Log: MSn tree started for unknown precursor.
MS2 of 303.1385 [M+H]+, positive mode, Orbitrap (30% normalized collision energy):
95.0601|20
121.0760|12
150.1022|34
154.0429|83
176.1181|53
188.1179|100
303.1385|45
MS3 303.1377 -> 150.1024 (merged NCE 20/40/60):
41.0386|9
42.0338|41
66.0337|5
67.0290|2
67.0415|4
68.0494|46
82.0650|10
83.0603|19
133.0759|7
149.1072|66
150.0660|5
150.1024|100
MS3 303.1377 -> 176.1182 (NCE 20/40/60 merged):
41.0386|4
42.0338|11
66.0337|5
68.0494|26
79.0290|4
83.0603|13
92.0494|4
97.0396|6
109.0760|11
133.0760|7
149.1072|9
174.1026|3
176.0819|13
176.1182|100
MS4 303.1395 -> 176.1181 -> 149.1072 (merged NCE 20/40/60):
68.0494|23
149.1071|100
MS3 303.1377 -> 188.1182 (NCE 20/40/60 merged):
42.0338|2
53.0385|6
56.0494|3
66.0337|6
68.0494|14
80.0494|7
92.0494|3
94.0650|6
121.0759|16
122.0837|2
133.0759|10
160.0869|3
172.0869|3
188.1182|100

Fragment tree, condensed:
C14H19N6S+ -(C6H7N3S)-> C8H12N3+
C14H19N6S+ -(C4H5N3S)-> C10H14N3+ -(CHN)-> C9H13N2+
C14H19N6S+ -(C3H5N3S)-> C11H14N3+
Formula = C14H18N6S
Smiles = Cc1cc(NC2CN(c3nnc(C)s3)C2)nc(C2CC2)n1
